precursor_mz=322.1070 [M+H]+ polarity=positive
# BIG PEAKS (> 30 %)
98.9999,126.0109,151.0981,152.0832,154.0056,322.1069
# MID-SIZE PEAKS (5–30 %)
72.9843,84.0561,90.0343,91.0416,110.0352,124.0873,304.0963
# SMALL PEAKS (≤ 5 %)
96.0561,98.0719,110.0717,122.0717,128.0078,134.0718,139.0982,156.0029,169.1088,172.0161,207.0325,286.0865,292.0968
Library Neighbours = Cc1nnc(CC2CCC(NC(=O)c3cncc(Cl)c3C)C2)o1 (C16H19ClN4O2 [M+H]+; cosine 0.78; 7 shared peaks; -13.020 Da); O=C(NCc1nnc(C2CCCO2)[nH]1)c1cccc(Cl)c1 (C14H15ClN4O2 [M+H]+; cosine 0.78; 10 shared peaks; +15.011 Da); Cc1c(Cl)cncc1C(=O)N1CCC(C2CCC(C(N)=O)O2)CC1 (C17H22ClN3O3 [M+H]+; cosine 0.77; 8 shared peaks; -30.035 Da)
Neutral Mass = 321.0993
Formula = C14H16ClN5O2
Fragments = 304.0963 C14H15ClN5O+; 154.0056 C7H5ClNO+; 151.0981 C7H11N4+; 126.0109 C6H5ClN+; 124.0873 C6H10N3+
Smiles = Cc1n[nH]c(C2OCCC2NC(=O)c2cncc(Cl)c2C)n1
Instrument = Bruker timsTOF Pro 2
Collision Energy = stepped 20/40/60 eV
Ccs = 174.2
